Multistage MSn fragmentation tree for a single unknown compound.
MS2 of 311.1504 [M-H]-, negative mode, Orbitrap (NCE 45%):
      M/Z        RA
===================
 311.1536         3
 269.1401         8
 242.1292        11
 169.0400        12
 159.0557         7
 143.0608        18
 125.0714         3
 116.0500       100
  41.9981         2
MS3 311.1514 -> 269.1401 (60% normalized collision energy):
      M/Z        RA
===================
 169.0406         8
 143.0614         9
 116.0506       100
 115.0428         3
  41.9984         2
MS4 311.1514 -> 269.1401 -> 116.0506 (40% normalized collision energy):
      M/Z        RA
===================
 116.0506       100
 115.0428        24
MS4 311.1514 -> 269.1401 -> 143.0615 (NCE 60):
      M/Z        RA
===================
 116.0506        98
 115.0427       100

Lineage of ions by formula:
C17H19N4O2- -(C2H2O)-> C15H17N4O- -(C7H11N3O)-> C8H6N-
C17H19N4O2- -(C2H2O)-> C15H17N4O- -(C6H10N2O)-> C9H7N2-
1. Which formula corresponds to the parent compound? C17H20N4O2
2. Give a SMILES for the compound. CC(=O)N1CCC(NC(=O)c2ccccc2-c2cn[nH]c2)CC1
